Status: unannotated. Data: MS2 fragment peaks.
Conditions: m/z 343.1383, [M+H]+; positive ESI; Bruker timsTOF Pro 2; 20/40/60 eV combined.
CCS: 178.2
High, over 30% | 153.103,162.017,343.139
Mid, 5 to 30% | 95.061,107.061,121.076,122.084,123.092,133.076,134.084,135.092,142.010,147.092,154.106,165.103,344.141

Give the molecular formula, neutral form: C15H17F3N4O2. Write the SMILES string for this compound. c1(C(F)(F)F)cc(C(=O)NCC2CCOC2c2nccn2C)c[nH]1. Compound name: N-{[(2R,3S)-2-(1-methyl-1H-imidazol-2-yl)oxolan-3-yl]methyl}-5-(trifluoromethyl)-1H-pyrrole-3-carboxamide.
